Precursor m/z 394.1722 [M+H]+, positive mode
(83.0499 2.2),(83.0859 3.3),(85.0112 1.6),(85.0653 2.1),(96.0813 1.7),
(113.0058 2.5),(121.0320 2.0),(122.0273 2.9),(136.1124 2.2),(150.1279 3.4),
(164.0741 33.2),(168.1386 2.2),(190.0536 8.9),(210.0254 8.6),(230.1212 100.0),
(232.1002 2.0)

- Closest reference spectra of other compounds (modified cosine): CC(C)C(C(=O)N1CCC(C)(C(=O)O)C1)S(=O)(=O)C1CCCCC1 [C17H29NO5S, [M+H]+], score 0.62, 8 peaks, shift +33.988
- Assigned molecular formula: C17H31NO5S2
- Resolved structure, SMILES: CC(C)C(C(=O)N1CCC(C)S(=O)(=O)CC1)S(=O)(=O)C1CCCCC1
- Which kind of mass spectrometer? Bruker timsTOF Pro 2
- CE: 40 eV
- Collision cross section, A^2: 184.8
